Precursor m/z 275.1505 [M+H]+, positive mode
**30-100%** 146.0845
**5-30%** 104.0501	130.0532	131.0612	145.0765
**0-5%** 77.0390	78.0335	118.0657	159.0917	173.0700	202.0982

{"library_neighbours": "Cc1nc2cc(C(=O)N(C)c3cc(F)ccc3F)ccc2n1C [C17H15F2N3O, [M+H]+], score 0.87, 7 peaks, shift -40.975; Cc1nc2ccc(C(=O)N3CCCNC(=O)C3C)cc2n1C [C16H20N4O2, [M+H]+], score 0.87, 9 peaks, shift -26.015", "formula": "C14H18N4O2", "fragments": "202.0982 C11H12N3O+, 146.0845 C9H10N2+, 145.0765 C9H9N2+, 131.0612 C8H7N2+, 130.0532 C8H6N2+", "smiles": "Cc1nc2cc(C(=O)NCC(=O)N(C)C)ccc2n1C", "instrument": "Bruker timsTOF Pro 2", "collision_energy": "60 eV", "ccs": "172.6"}
